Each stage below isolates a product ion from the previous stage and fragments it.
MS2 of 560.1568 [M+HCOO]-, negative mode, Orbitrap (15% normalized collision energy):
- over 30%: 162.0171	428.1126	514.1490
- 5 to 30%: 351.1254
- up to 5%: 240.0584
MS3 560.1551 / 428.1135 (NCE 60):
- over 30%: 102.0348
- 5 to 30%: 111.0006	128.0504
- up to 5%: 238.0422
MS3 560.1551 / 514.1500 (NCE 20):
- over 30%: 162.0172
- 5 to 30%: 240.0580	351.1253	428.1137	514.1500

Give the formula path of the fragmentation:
C28H26ClF3N3O4-, minus CH2O2 gives C27H24ClF3N3O2-
What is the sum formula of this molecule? C27H25ClF3N3O2. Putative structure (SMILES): CC(NC(=O)C(C)(C)Oc1ccc(C(F)(F)F)cn1)C(Cc1ccc(Cl)cc1)c1cccc(C#N)c1.
